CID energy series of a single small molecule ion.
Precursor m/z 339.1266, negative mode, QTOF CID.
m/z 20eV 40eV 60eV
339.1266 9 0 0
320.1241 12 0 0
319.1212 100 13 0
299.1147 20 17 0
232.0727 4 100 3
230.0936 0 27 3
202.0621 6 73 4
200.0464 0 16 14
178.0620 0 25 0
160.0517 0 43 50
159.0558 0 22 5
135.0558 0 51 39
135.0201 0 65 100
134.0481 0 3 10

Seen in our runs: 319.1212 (C15H16FN4O3-) tops the low-energy scan, 135.0201 (C6H3N2O2-) tops the high-energy scan.
Ion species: [M-H]-. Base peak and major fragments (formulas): 319.1212 C15H16FN4O3-, 299.1147 C15H15N4O3-, 135.0558 C7H7N2O-, 135.0201 C6H3N2O2-. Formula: C15H18F2N4O3. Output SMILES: O=C(c1cc(=O)[nH]c(C2CC2)n1)N1CCCCNC(=O)C(F)(F)C1.
